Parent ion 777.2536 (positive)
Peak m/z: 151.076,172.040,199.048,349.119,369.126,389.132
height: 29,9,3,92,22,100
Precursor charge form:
[2M+H]+
Mass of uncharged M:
388.1235
Top-ranked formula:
C20H18F2N2O4
Which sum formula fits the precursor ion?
C40H37F4N4O8+
Assign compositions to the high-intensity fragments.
349.119 C20H17N2O4+; 172.040 C10H6NO2+; 151.076 C9H11O2+
Unsaturation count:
12
What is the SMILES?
COc1ccc(CCNC(=O)c2c[nH]c(=O)c3ccccc23)cc1OC(F)F
Instrument:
Bruker timsTOF Pro 2
Which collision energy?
stepped 20/40/60 eV
CCS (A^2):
250.3
